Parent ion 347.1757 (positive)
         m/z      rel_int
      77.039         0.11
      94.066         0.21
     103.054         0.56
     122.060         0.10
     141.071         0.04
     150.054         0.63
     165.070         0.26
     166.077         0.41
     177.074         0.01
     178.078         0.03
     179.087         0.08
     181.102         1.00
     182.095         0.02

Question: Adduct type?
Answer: [M+H]+
Question: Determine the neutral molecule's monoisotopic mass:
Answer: 346.1681
Question: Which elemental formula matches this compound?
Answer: C22H22N2O2
Question: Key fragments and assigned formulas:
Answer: 181.102 C14H13+; 166.077 C13H10+; 165.070 C13H9+; 150.054 C8H8NO2+; 122.060 C7H8NO+; 103.054 C8H7+; 94.066 C6H8N+; 77.039 C6H5+
Question: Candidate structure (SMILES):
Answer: Cc1ccn(CC(=O)NC(C)(c2ccccc2)c2ccccc2)c(=O)c1
Question: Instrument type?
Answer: Bruker timsTOF Pro 2
Question: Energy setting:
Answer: stepped 20/40/60 eV
Question: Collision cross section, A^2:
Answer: 268.3
